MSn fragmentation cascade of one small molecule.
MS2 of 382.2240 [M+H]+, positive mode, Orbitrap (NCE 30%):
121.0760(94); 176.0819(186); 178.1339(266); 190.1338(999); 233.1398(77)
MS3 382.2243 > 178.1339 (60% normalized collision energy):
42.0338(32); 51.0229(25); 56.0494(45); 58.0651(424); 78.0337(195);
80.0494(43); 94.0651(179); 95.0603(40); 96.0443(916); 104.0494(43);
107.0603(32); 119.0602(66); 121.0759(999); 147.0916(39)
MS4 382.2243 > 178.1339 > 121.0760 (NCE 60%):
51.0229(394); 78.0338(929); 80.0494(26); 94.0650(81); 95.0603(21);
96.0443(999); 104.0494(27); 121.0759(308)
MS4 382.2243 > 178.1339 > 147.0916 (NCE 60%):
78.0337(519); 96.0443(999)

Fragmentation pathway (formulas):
C21H28N5O2+ -(C11H12N2O2)-> C10H16N3+ -(C3H7N)-> C7H9N2+
C21H28N5O2+ -(C11H12N2O2)-> C10H16N3+ -(CH5N)-> C9H11N2+
{"formula": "C21H27N5O2", "smiles": "CN1CCN(c2ccc(CNC(=O)NC3c4ccccc4CC3O)cn2)CC1", "name": "3-(2-hydroxy-2,3-dihydro-1H-inden-1-yl)-1-{[6-(4-methylpiperazin-1-yl)pyridin-3-yl]methyl}urea"}
